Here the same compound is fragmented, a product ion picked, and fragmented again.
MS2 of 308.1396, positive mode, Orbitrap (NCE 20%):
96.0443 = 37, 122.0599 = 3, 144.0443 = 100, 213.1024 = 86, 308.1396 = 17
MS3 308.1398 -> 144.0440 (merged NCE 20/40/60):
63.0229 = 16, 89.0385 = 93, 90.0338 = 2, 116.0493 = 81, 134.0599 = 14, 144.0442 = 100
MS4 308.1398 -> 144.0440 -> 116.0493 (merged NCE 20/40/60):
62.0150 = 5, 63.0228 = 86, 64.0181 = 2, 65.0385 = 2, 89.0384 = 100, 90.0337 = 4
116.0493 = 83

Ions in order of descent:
C18H18N3O2+ -(C9H12N2O)-> C9H6NO+ -(CO)-> C8H6N+
Adduct	[M+H]+
Formula	C18H17N3O2
Smiles	O=C(c1cc2ccccn2c1)N1CCC(Oc2ccncc2)C1
